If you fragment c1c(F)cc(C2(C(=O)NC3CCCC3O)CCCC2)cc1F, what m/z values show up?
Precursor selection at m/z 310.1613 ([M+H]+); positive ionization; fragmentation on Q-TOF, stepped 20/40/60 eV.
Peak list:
- S, above 30% of base peak: 127.0358 [C7H5F2+] 181.0831 [C11H11F2+]
- M, 5-30%: 84.0810 [C5H10N+] 226.1045 [C12H14F2NO+] 292.1513 [C17H20F2NO+] 310.1618 [C17H22F2NO2+]
- W, below 5%: 67.0543 [C5H7+] 153.0516 [C9H7F2+]
CCS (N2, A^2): 170.8
